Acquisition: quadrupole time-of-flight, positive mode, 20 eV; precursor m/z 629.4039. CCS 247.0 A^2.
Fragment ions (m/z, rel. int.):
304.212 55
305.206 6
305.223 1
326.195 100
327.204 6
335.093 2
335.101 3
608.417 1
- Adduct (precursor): [2M+Na]+
- Candidate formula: C16H25N5O
